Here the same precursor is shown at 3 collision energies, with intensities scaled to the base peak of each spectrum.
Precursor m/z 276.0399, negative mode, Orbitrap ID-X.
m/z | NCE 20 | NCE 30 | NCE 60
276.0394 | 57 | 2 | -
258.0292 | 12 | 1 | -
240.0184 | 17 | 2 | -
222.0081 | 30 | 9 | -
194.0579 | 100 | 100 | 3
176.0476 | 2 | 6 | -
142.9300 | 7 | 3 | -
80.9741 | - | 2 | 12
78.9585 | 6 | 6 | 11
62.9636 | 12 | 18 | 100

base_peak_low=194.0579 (C6H13NO4P-); base_peak_high=62.9636 (O2P-)
{"adduct": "[M-H]-", "fragments": "258.0292 C6H14NO6P2-; 240.0184 C6H12NO5P2-; 222.0081 C6H10NO4P2-; 194.0579 C6H13NO4P-; 80.9741 H2O3P-; 78.9585 O3P-; 62.9636 O2P-", "formula": "C6H17NO7P2", "smiles": "NCCCCCC(O)(P(=O)(O)O)P(=O)(O)O", "name": "Neridronic acid"}
